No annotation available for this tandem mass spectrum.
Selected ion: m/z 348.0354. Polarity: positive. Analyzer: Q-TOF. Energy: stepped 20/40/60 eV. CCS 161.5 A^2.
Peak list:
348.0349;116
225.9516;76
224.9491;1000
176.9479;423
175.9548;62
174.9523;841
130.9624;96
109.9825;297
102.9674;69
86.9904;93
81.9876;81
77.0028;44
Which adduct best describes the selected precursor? [M+H]+. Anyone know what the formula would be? C11H13F4NO3S2. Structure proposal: CCCN(CC(F)F)C(=O)c1sccc1S(=O)(=O)C(F)F.
